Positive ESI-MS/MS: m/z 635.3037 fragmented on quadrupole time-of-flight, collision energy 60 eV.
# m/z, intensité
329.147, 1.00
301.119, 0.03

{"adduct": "[2M+Na]+", "formula": "C16H22N2O4", "groups": "amide; pyridine; morpholine", "smiles": "CCOc1nc(C)ccc1C(=O)N1CCOCC12CCOC2", "name": "6-(2-ethoxy-6-methylpyridine-3-carbonyl)-2,9-dioxa-6-azaspiro[4.5]decane"}
